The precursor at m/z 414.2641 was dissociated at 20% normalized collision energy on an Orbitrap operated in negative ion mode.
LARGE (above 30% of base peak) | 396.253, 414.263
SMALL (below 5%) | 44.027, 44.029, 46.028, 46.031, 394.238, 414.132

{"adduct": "[M-H]-", "formula": "C25H37NO4", "neutral_losses": "H2O (water) to 396.253", "class": "Benzene and substituted derivatives / Benzyl alcohols", "groups": "phenol; alcohol; secondary amine; benzene ring", "smiles": "OCc1cc(C(O)CNCCCCCCOCCCCc2ccccc2)ccc1O", "name": "salmeterol"}
